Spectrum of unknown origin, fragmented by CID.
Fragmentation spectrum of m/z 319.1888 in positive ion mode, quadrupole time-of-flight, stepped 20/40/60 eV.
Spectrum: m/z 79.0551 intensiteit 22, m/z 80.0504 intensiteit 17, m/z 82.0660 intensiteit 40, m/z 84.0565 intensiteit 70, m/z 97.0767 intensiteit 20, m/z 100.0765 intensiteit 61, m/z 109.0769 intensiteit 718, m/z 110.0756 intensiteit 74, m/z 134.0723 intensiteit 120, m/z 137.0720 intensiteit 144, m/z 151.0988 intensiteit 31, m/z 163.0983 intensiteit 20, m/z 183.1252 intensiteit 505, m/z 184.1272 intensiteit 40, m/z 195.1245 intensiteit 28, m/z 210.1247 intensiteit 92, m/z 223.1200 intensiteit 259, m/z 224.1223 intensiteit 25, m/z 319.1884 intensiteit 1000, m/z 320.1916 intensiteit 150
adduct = [M+H]+
neutral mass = 318.1804
fragments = 223.1200 C10H15N4O2+; 183.1252 C8H15N4O+; 137.0720 C7H9N2O+; 134.0723 C7H8N3+; 109.0769 C6H9N2+
formula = C15H22N6O2
rdbe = 8
groups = amide; methoxy; pyrrolidine; pyrazole
smiles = COC1CC(c2nc(C)n[nH]2)N(C(=O)Cn2nc(C)cc2C)C1
